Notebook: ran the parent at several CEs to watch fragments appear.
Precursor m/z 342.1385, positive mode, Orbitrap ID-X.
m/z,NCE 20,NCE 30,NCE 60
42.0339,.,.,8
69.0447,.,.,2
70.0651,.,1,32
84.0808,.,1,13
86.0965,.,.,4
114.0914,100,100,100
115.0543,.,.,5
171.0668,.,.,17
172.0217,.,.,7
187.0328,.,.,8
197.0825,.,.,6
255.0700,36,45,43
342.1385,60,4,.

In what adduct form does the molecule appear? [M+H]+. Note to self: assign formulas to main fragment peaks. 255.0700 C13H11N4S+, 114.0914 C6H12NO+, 84.0808 C5H10N+, 70.0651 C4H8N+. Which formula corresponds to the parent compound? C17H19N5OS. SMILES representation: c1ccc(-c2cc(SCCN3CCOCC3)n3ncnc3n2)cc1.
